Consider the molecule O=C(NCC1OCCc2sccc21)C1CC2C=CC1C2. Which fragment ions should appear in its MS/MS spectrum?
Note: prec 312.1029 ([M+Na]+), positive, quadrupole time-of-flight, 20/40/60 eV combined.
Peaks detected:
**high** 312.1032	246.0564
**mid** 282.0929	248.0548	216.0478
CCS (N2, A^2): 176.2
